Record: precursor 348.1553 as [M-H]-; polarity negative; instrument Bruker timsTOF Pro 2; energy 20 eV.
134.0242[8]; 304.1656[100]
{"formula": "C17H23N3O5", "fragments": "304.1656 C16H22N3O3-, 134.0242 C7H4NO2-", "neutral_losses": "CO2 (carbon dioxide) to 304.1656", "smiles": "CCCN1CCN(C(=O)c2cccn(CC(=O)O)c2=O)C(C)(C)C1=O", "name": "2-[3-(2,2-dimethyl-3-oxo-4-propylpiperazine-1-carbonyl)-2-oxo-1,2-dihydropyridin-1-yl]acetic acid"}
